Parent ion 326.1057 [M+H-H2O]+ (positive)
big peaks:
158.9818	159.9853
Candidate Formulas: C9H20ClFN7O2P (+0.4 ppm), C18H18ClN3O2 (+0.7 ppm), C16H22FNO2S2 (+4.0 ppm), C16H23ClNO3P (-4.1 ppm); 33 CHNOPSFCl formulas within 5 ppm
Formula: C18H18ClN3O2
Instrument: Orbitrap ID-X
Collision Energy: 60% (normalized)
